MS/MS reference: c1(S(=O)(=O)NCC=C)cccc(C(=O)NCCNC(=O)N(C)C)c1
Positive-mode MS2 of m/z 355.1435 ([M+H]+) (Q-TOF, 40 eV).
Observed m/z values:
strong (>30%): 168.996 [C7H5O3S+] 224.038 [C10H10NO3S+] 105.034 [C7H5O+] 121.029
medium (5-30%): 72.044 [C3H6NO+] 120.021 226.036 115.087 [C5H11N2O+] 176.071 [C10H10NO2+] 115.054 77.038 [C6H5+] 266.096 [C12H16N3O2S+] 267.079 [C12H15N2O3S+]
weak (<5%): 170.992 116.062 148.076 [C9H10NO+]
